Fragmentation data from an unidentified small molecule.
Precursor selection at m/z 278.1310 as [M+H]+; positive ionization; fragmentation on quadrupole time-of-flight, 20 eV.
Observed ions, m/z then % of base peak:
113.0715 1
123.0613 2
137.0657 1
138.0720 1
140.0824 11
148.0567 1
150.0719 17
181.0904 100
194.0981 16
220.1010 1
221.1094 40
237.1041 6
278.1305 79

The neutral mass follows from [M+H]+ as 278.1310 - 1.0073 = 277.1237 Da.
The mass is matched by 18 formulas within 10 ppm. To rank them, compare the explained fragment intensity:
C14H16FN3O2 +3.9 ppm, 99%
C7H13F2N9O +9.4 ppm, 95%
C9H17ClFN7 +6.9 ppm, 75%
C11H17F2N3O3 -0.3 ppm, 58%
C11H20FN3O2S -8.3 ppm, 58%
Highest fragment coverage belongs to C14H16FN3O2, which deviates by +3.9 ppm and has RDBE 8.
Annotated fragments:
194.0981 C11H13FNO+, loss of C3H4N2O
181.0904 C10H12FNO+, loss of C4H5N2O
150.0719 C9H9FN+, loss of C5H8N2O2
140.0824 C6H10N3O+, loss of C8H7FO
The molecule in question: 2-(4-fluorophenyl)-4-[(4-methyl-1,2,5-oxadiazol-3-yl)methyl]morpholine (C14H16FN3O2), SMILES Cc1nonc1CN1CCOC(c2ccc(F)cc2)C1.
Exact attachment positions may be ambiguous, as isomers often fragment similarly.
